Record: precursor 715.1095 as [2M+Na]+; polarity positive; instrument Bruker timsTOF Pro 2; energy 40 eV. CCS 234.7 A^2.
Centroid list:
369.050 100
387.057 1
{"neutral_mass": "346.0599", "formula": "C14H13F3N2O3S", "precursor_ion": "C28H26F6N4NaO6S2+"}
